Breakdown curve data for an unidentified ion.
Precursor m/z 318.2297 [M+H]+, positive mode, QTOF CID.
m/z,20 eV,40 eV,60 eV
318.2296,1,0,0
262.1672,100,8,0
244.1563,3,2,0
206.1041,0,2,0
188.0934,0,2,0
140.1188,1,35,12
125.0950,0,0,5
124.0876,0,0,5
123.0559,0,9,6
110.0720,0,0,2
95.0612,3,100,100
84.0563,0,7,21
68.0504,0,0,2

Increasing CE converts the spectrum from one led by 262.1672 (C13H20N5O+) to one led by 95.0612 (C5H7N2+).
1. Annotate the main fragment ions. 262.1672 C13H20N5O+; 140.1188 C7H14N3+; 95.0612 C5H7N2+
2. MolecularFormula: C17H27N5O
3. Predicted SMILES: Cn1cc(CC(=O)Nc2cc(C(C)(C)C)nn2C(C)(C)C)cn1
4. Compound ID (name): N-(1,3-di-tert-butyl-1H-pyrazol-5-yl)-2-(1-methyl-1H-pyrazol-4-yl)acetamide
